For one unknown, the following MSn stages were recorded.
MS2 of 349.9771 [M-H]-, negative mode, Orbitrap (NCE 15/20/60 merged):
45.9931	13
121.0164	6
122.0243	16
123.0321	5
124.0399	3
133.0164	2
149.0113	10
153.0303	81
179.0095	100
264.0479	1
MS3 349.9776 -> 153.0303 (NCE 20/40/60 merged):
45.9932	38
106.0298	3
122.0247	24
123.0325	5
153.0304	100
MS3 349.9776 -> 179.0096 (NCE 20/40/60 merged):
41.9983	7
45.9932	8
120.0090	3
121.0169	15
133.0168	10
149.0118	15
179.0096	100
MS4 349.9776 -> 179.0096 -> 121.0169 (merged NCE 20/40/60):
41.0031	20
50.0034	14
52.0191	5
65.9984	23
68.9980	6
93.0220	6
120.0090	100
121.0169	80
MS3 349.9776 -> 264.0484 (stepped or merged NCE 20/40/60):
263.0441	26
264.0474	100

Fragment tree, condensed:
C13H9BrN3O4- -(C7H4BrNO)-> C6H5N2O3-
C13H9BrN3O4- -(C6H6BrN)-> C7H3N2O4- -(CNO2)-> C6H3NO2-
Molecular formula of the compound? C13H10BrN3O4. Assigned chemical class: Phenols / Nitrophenols. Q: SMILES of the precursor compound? O=C(Nc1ccc([N+](=O)[O-])cc1O)Nc1ccccc1Br.
